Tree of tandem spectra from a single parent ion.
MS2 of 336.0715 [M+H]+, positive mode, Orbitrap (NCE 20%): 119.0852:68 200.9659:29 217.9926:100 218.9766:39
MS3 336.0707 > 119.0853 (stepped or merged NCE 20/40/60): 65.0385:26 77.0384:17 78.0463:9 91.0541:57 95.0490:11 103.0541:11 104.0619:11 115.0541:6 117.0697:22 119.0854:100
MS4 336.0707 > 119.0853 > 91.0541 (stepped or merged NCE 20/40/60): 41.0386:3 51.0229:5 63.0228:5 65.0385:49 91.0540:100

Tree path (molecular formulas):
C15H19BrN3O+ -(C6H8BrN3O)-> C9H11+ -(C2H4)-> C7H7+
Which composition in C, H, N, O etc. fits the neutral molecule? C15H18BrN3O. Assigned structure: Cc1ccc(C(C)NC(=O)c2nn(C)c(C)c2Br)cc1.
